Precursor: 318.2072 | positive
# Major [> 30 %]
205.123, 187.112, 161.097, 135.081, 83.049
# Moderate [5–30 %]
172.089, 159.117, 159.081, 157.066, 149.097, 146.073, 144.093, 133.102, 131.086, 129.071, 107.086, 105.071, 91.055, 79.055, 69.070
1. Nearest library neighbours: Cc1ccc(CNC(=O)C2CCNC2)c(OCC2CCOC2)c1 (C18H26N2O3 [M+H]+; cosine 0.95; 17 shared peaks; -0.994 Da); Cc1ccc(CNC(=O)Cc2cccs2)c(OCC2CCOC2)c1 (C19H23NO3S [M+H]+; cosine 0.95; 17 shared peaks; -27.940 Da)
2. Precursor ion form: [M+H]+
3. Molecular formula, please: C19H27NO3
4. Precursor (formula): C19H28NO3+
5. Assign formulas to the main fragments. 205.123 C13H17O2+, 187.112 C13H15O+, 172.089 C12H12O+, 161.097 C11H13O+, 159.081 C11H11O+, 135.081 C9H11O+, 105.071 C8H9+, 83.049 C5H7O+
6. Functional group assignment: amide, benzene ring
7. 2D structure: Cc1ccc(CNC(=O)C2CCCC2)c(OCC2CCOC2)c1
8. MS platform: Bruker timsTOF Pro 2
9. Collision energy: stepped 20/40/60 eV
10. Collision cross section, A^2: 177.9
